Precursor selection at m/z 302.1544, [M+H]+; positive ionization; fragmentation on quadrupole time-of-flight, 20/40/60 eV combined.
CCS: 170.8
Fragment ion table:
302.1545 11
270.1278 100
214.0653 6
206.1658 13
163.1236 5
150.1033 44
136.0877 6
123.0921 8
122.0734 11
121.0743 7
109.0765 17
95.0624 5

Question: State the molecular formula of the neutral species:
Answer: C13H23N3O3S
Question: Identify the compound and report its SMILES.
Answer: COC(C)(C)CS(=O)(=O)N1CCCc2c(cnn2C)C1
Question: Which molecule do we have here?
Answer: 5-(2-methoxy-2-methylpropanesulfonyl)-1-methyl-1H,4H,5H,6H,7H,8H-pyrazolo[4,3-c]azepine
